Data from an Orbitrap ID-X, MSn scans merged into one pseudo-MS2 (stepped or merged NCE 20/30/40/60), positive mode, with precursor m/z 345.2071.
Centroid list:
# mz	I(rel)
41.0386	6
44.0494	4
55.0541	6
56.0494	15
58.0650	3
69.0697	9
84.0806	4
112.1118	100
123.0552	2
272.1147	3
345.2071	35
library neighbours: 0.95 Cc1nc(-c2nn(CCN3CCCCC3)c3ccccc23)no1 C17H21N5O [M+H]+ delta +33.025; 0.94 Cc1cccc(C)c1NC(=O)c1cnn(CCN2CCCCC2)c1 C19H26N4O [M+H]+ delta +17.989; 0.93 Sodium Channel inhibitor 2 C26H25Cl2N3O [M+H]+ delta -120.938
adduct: [M+H]+
formula: C22H24N4
class: Organoheterocyclic compounds / Azoles
smiles: c1ccc(-c2cn3c4ccccc4nc3n2CCN2CCCCC2)cc1
